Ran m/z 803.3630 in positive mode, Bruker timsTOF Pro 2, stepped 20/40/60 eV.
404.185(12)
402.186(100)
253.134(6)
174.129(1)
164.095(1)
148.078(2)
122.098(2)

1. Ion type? [2M+H]+
2. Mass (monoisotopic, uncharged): 401.1773
3. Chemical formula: C21H27N3O3S
4. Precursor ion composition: C42H55N6O6S2+
5. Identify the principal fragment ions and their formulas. 253.134 C16H17N2O+
6. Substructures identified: amide; aniline nitrogen; sulfonamide; benzene ring; piperidine
7. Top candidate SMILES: c1(S(=O)(=O)N2CCCCC2)ccc(CNC(=O)c2cccc(N(C)C)c2)cc1
